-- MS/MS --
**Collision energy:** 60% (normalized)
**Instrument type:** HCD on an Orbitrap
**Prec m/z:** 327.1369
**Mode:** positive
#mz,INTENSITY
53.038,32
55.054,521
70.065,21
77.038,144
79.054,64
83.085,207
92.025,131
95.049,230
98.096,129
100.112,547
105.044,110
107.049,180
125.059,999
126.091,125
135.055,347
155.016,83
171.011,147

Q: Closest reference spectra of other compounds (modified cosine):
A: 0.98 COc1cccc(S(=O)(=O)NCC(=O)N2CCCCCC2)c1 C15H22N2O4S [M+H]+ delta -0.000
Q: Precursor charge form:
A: [M+H]+
Q: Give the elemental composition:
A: C15H22N2O4S
Q: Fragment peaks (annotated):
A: 107.049 C7H7O+; 100.112 C6H14N+; 95.049 C6H7O+; 83.085 C6H11+; 55.054 C4H7+
Q: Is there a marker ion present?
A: 77.038 = phenyl
Q: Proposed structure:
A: COc1cccc(S(=O)(=O)NCC(=O)N2CCCCC2C)c1
Q: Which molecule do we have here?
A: 3-methoxy-N-[2-(2-methyl-1-piperidinyl)-2-oxoethyl]benzenesulfonamide
